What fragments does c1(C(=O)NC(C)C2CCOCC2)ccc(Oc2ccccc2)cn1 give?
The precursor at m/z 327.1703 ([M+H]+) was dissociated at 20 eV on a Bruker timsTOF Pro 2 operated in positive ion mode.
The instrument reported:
m/z int
95.086 9
113.097 19
170.061 6
197.072 14
198.056 52
215.082 68
216.079 13
227.082 3
241.098 5
327.171 100
CCS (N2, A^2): 184.7
